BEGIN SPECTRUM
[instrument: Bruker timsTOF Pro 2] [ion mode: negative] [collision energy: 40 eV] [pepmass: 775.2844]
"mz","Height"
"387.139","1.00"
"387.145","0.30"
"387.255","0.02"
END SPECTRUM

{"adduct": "[2M-H]-", "neutral_mass": "388.1457", "formula": "C20H24N2O4S", "rdbe": "10"}
